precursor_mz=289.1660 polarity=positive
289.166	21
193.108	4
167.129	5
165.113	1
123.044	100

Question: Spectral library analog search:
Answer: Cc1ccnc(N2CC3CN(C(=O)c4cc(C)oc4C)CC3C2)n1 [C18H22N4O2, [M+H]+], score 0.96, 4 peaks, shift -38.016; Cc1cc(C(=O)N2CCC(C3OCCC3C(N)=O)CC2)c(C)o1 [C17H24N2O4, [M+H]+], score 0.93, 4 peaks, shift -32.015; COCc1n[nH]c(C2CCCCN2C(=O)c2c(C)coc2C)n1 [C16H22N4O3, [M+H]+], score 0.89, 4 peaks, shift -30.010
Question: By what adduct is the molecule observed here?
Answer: [M+H]+
Question: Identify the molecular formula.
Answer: C15H20N4O2
Question: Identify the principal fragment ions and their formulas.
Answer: 193.108 C9H13N4O+, 167.129 C8H15N4+, 123.044 C7H7O2+
Question: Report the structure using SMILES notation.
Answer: C(=O)(c1cc(C)oc1C)N1CCN(c2nccn2C)CC1
Question: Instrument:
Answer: Orbitrap ID-X
Question: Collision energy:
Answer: 30% (normalized)
